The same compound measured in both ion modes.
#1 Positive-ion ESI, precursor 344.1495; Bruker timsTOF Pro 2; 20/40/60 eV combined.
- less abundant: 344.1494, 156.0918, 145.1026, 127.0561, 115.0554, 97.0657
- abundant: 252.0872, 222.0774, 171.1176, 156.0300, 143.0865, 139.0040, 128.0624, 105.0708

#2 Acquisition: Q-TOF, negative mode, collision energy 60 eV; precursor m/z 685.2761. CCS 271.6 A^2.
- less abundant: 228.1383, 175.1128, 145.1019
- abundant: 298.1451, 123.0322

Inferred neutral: 343.1422 from 344.1495 as [M+H]+; 343.1417 from 685.2761 as [2M-H]-
Based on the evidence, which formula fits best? C19H21NO5. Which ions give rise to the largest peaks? from the [M+H]+ precursor, 156.0300 C6H6NO4+, 143.0865 C11H11+, 139.0040 C6H3O4+, 128.0624 C10H8+, 105.0708 C8H9+. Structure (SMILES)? C(NC(=O)c1ccc(C(=O)O)o1)C1(c2ccccc2C)CCOCC1.
